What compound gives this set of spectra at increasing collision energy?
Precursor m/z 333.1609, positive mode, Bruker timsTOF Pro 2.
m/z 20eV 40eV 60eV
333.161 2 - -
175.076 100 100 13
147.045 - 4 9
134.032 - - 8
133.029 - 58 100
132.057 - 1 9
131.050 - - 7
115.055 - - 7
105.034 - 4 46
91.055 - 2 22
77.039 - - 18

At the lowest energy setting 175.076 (C11H11O2+) is the base peak; at the highest, 133.029 (C8H5O2+) is.
{"adduct": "[M+H]+", "fragments": "175.076 C11H11O2+, 133.029 C8H5O2+, 105.034 C7H5O+, 91.055 C7H7+, 77.039 C6H5+", "formula": "C21H20N2O2", "smiles": "C(=O)(NC1(c2cccc(C#N)c2)CC1)c1cccc2c1OCC2(C)C", "name": "N-[1-(3-cyanophenyl)cyclopropyl]-3,3-dimethyl-2,3-dihydro-1-benzofuran-7-carboxamide"}
